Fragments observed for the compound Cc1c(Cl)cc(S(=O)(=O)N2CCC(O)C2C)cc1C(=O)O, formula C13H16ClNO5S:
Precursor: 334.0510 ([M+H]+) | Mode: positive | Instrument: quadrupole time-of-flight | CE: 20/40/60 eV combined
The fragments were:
77.039 75 C6H5+
84.081 9 C5H10N+
85.065 9 C5H9O+
113.016 38 C6H6Cl+
141.011 9 C7H6ClO+
169.006 100 C8H6ClO2+
197.011 12
232.967 44 C8H6ClO4S+
261.994 27 C9H9ClNO4S+
316.041 84 C13H15ClNO4S+
334.052 28 C13H17ClNO5S+
CCS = 171.9
